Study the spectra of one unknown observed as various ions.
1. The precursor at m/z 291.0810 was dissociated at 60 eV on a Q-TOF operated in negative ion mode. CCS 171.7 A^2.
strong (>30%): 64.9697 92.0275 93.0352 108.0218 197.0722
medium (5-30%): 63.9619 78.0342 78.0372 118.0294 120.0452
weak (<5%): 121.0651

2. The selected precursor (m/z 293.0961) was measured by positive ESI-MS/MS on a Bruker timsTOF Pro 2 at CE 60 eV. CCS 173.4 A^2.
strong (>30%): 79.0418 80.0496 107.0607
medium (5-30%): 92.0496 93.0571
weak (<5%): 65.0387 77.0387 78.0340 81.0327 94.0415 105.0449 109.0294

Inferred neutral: 292.0883 from 291.0810 as [M-H]-, 292.0888 from 293.0961 as [M+H]+
formula: C14H16N2O3S
fragments: from the [M+H]+ precursor, 107.0607 C6H7N2+, 93.0571 C6H7N+, 92.0496 C6H6N+, 80.0496 C5H6N+, 79.0418 C5H5N+
smiles: c1cc(S(=O)(=O)NCc2cccnc2)ccc1OCC
name: 4-ethoxy-N-[(pyridin-3-yl)methyl]benzene-1-sulfonamide
